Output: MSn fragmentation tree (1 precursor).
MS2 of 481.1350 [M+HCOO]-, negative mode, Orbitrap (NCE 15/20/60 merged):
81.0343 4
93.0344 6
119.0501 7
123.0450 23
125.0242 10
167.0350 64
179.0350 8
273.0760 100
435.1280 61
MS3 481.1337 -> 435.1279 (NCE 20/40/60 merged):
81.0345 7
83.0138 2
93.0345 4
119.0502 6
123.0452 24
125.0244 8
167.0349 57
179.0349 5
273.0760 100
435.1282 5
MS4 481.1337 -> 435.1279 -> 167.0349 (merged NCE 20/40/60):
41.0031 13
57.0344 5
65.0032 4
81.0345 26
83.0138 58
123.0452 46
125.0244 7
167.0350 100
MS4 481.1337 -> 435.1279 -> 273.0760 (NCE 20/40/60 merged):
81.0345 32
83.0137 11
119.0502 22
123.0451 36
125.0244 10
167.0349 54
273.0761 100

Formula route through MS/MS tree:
C22H25O12- -(CH2O2)-> C21H23O10- -(C13H16O6)-> C8H7O4-
C22H25O12- -(CH2O2)-> C21H23O10- -(C6H10O5)-> C15H13O5-
FORMULA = C21H24O10
CLASS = Flavonoid glycosides
NP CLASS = Shikimates and Phenylpropanoids / Flavonoids
NAME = Phlorizin
SMILES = O=C(CCc1ccc(O)cc1)c1c(O)cc(O)cc1OC1OC(CO)C(O)C(O)C1O
REPORTED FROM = Malus pumila, Malus domestica, Punica granatum, among others
